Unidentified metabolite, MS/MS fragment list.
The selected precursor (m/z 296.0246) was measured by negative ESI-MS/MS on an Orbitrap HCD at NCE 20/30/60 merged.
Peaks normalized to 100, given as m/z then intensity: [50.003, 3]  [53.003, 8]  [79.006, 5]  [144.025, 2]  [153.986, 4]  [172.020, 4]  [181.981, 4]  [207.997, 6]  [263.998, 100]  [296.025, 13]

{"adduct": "[M-H]-", "neutral_mass": "297.0316", "precursor_ion": "C12H8ClFN3O3-", "neutral_losses": "CH4O (methanol) to 263.998", "formula": "C12H9ClFN3O3", "rdbe": "9", "smiles": "c1cc(F)c(Cl)cc1C(=O)Nc1cn[nH]c1C(=O)OC", "name": "methyl 4-(3-chloro-4-fluorobenzamido)-1H-pyrazole-3-carboxylate"}
